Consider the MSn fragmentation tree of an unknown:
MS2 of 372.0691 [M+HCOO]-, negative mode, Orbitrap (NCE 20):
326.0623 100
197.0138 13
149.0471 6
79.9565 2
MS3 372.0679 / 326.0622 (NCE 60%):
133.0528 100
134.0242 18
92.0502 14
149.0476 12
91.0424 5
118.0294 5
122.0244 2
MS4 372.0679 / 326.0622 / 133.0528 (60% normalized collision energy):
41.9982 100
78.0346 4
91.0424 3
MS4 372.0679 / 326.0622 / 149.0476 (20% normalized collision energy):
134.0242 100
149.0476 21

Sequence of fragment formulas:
C14H18N3O5S2-, minus CH2O2 gives C13H16N3O3S2-, minus C5H9N2O2S2 gives C8H7NO-
1. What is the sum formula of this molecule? C13H17N3O3S2
2. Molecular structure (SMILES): CCSC1=NCCN1S(=O)(=O)c1ccc(NC(C)=O)cc1
